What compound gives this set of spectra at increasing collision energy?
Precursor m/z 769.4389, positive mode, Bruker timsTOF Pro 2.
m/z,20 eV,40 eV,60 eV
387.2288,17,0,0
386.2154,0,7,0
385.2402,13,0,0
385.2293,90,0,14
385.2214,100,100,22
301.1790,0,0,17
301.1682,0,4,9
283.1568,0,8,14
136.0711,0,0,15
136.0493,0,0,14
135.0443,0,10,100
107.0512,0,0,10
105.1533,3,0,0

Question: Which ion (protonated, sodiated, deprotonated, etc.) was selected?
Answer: [2M+H]+
Question: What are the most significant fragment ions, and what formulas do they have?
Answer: 283.1568 C16H19N4O+; 135.0443 C8H7O2+
Question: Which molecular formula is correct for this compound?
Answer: C21H28N4O3
Question: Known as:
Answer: 4-methoxy-N-{3-[1-(3-methylbutanoyl)piperidin-3-yl]-1H-pyrazol-4-yl}benzamide
Question: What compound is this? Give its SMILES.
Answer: COc1ccc(C(=O)Nc2c[nH]nc2C2CCCN(C(=O)CC(C)C)C2)cc1
